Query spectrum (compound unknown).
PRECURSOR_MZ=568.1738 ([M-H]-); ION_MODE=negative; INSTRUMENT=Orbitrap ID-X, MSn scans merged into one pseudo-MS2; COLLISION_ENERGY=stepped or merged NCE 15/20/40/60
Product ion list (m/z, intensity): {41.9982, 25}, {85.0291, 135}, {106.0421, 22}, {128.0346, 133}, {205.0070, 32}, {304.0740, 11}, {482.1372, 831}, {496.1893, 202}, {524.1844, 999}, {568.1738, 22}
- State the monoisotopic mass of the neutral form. 569.1832
- Which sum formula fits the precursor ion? C28H30N3O8S-
- Top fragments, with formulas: 524.1844 C27H30N3O6S-, 496.1893 C26H30N3O5S-, 85.0291 C4H5O2-
- Looking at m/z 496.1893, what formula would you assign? C26H30N3O5S-
- What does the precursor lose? CO2 (carbon dioxide) to 524.1844
- Any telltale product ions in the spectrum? 41.9982 = cyanate
- Candidate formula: C28H31N3O8S
- What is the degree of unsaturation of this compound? 15
- What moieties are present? carboxylic acid; methoxy; benzene ring; thiophene; pyrimidine
- Proposed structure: COc1ccccc1C(Cn1c(=O)n(C(C)(C)C(=O)O)c(=O)c2c(C)c(-c3ncco3)sc21)OC1CCOCC1
- Chemical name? Firsocostat
